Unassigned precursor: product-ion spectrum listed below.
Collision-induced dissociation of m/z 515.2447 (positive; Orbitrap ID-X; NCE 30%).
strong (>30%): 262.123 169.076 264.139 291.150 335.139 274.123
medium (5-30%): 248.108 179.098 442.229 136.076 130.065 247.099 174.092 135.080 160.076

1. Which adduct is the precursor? [M+H]+
2. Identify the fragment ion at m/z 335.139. C20H19N2O3+
3. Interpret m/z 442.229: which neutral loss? C2H3NO2
4. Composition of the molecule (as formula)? C30H31FN4O3
5. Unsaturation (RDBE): 17
6. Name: trans-Ned 19
7. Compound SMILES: COc1ccc(C2NC(C(=O)O)Cc3c2[nH]c2ccccc32)cc1CN1CCN(c2ccccc2F)CC1
